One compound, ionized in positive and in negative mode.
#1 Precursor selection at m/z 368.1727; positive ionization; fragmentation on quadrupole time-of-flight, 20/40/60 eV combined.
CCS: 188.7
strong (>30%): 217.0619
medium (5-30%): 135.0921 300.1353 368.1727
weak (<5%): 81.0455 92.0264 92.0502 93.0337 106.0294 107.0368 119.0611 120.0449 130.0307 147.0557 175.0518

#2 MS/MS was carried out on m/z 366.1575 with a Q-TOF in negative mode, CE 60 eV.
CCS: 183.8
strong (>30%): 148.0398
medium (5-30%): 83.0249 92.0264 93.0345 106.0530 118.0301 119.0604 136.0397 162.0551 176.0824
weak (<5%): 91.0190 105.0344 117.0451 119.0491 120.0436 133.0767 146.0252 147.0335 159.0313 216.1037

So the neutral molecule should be 367.1654 from 368.1727 as [M+H]+; 367.1648 from 366.1575 as [M-H]-.
- Which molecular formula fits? C19H21N5O3
- Assign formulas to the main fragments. from the [M+H]+ precursor, 300.1353 C16H18N3O3+, 217.0619 C11H9N2O3+, 147.0557 C8H7N2O+, 135.0921 C8H11N2+, 119.0611 C7H7N2+
- Canonical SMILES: n1c(COc2cccc(C(=O)N3CCCCC3c3cn[nH]c3)c2)noc1C
